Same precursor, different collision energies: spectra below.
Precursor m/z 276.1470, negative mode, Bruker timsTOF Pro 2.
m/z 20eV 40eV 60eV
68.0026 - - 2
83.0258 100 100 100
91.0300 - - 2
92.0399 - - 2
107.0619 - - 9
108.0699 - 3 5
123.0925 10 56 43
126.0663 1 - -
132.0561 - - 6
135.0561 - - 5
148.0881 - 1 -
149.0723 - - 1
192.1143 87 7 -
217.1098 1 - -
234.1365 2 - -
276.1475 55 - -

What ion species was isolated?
[M-H]-
Give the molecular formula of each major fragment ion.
192.1143 C10H14N3O-, 123.0925 C7H11N2-, 83.0258 C3H3N2O-
Deduce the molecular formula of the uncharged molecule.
C13H19N5O2
Best-matching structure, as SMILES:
Cc1nc(C(C)NC(=O)c2c[nH]nc2C(C)(C)C)no1
